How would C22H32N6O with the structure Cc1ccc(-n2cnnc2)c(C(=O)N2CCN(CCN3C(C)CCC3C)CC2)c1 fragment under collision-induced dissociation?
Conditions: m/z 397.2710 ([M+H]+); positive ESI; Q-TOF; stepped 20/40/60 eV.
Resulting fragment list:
113.108, 2.5
126.129, 48.4
144.046, 2.5
159.057, 11.8
186.067, 16.4
202.098, 2.1
255.125, 2.9
298.167, 28.5
397.272, 100.0
CCS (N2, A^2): 190.2
